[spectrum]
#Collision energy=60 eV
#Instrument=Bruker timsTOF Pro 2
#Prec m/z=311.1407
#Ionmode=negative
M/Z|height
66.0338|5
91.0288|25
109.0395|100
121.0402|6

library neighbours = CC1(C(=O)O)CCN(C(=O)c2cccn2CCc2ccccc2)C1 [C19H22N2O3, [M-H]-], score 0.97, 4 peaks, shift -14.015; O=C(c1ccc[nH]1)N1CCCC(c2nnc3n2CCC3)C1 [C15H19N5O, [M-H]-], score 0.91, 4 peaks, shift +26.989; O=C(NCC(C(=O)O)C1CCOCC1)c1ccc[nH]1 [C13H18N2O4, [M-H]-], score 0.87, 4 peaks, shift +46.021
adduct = [M-H]-
neutral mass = 312.1474
candidate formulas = C18H20N2O3 (+1.9 ppm), C15H24ClF3O (+3.8 ppm), C17H25ClO3 (-4.0 ppm), C13H21ClN6O (+4.6 ppm); 37 CHNOPSFCl formulas within 10 ppm
formula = C18H20N2O3
groups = carboxylic acid, amide, benzene ring, pyrrolidine
smiles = O=C(O)C1CCN(C(=O)c2cccn2CCc2ccccc2)C1
name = 1-[1-(2-phenylethyl)-1H-pyrrole-2-carbonyl]pyrrolidine-3-carboxylic acid
